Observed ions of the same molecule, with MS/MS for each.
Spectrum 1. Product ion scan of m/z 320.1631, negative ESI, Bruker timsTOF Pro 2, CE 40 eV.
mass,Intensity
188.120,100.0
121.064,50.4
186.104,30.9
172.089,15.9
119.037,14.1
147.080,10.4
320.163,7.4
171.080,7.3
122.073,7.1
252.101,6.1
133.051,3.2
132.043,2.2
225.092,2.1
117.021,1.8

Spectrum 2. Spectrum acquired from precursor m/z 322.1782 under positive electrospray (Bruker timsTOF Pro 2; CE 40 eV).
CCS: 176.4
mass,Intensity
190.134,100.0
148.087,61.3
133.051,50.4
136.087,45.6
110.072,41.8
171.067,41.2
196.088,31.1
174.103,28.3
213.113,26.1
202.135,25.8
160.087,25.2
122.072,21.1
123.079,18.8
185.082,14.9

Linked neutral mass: 321.1704 from 320.1631 as [M-H]-; 321.1709 from 322.1782 as [M+H]+
FORMULA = C17H19N7
FRAGMENTS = from the [M-H]- precursor, 188.120 C11H14N3-, 186.104 C11H12N3-, 172.089 C10H10N3-, 121.064 C6H7N3-, 119.037 C5H3N4-
SMILES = N#Cc1nccnc1N1CC(c2nc(C3CC3)n[nH]2)C(C2CC2)C1
